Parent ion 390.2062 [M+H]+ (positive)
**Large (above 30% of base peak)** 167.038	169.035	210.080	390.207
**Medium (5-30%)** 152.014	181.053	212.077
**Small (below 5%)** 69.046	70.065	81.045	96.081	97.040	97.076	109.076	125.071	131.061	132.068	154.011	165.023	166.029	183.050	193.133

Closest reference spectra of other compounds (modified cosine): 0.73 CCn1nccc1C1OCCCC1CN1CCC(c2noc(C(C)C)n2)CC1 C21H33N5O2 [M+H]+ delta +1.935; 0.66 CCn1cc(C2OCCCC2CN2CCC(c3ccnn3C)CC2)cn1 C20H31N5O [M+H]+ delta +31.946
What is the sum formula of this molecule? C20H28ClN5O
Note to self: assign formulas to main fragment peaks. 210.080 C10H13ClN3+; 181.053 C9H10ClN2+; 167.038 C8H8ClN2+
Please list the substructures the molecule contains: tertiary amine, piperidine, pyrazole, pyrimidine, aryl chloride
Chemical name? rac-5-chloro-2-(1-{[(2R,3S)-2-(1-ethyl-1H-pyrazol-5-yl)oxan-3-yl]methyl}piperidin-4-yl)pyrimidine
Output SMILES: CCn1nccc1C1OCCCC1CN1CCC(c2ncc(Cl)cn2)CC1
Which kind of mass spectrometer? Bruker timsTOF Pro 2
Collision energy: stepped 20/40/60 eV
CCS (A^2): 192.4
